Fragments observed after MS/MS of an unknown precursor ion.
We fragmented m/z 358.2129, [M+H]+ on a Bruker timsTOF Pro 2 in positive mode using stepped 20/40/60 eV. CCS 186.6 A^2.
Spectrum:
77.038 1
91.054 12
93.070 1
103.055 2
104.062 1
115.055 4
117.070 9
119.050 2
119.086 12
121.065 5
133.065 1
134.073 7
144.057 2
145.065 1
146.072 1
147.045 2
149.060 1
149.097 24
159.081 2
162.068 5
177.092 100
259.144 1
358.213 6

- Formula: C20H27N3O3
- Functional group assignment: methoxy, secondary amine, benzene ring, pyrazole
- In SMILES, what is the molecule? COc1cc(CNC2CCCOC2c2cnn(C)c2)c2c(c1)CC(C)O2
- So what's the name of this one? (2R,3S)-N-[(5-methoxy-2-methyl-2,3-dihydro-1-benzofuran-7-yl)methyl]-2-(1-methyl-1H-pyrazol-4-yl)oxan-3-amine
